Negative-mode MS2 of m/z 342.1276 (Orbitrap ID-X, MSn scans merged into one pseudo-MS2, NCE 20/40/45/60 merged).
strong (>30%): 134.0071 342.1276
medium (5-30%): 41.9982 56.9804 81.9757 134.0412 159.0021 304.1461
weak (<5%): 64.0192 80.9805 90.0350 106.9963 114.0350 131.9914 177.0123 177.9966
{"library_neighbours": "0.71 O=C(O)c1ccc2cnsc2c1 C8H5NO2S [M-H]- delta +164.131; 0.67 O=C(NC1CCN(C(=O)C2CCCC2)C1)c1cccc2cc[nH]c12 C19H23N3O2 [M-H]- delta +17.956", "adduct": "[M-H]-", "formula": "C18H21N3O2S", "diagnostic_ions": "41.9982 = cyanate", "smiles": "O=C(NC1CC(=O)N(C2CCCCC2)C1)c1cnc2ccsc2c1"}
